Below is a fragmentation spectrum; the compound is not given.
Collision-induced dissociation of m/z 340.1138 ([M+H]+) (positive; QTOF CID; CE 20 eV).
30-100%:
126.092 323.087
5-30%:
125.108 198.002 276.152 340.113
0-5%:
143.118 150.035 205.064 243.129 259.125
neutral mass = 339.1053
precursor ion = C15H19FN3O3S+
fragments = 323.087 C15H16FN2O3S+; 198.002 C8H5FNO2S+; 126.092 C7H12NO+; 125.108 C7H13N2+
neutral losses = H3N (ammonia) to 323.087
formula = C15H18FN3O3S
rdbe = 8
groups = amide, sulfonamide, benzene ring, indole, piperidine, aryl fluoride
smiles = NC(=O)CC1CCCN(S(=O)(=O)c2c[nH]c3cccc(F)c23)C1
